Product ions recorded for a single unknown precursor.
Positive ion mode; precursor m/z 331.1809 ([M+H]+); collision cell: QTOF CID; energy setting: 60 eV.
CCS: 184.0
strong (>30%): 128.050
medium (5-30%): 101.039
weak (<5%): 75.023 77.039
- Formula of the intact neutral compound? C22H22N2O
- Output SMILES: c1cccc2c(C(=O)N3CCC(Cc4ccccc4)CC3)nccc12
- Can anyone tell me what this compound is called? 1-(4-benzylpiperidine-1-carbonyl)isoquinoline
